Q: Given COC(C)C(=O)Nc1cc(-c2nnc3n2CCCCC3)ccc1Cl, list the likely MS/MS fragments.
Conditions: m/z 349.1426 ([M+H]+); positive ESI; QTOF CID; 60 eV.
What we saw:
mz:145.077 ab:0.09
mz:179.038 ab:0.72
mz:199.099 ab:0.15 "C11H11N4+"
mz:205.050 ab:0.11
mz:208.051 ab:0.12
mz:211.099 ab:0.09
mz:221.060 ab:0.08
mz:233.060 ab:0.18
mz:234.068 ab:1.00
mz:247.076 ab:0.54
mz:289.123 ab:0.53 "C15H18ClN4+"
